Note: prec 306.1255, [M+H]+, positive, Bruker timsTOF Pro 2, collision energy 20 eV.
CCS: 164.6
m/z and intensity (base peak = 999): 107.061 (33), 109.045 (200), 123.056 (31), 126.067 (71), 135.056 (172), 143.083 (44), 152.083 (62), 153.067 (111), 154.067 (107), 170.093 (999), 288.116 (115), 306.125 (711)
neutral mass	305.1176
formula	C15H16FN3O3
groups	amide, benzene ring, pyrazole, aryl fluoride
smiles	O=C(Cc1ccccc1F)NC1COCC1Oc1cn[nH]c1
